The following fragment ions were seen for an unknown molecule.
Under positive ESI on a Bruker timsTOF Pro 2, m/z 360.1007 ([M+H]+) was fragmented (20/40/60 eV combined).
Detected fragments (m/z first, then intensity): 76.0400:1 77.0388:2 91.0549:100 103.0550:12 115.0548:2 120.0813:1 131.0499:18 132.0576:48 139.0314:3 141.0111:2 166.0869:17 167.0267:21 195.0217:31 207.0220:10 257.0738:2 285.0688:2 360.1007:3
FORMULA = C19H18ClNO4
GROUPS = carboxylic acid, amide, benzene ring, aryl chloride
SMILES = O=C(O)CN(Cc1ccccc1)C(=O)C1COc2ccc(Cl)cc2C1
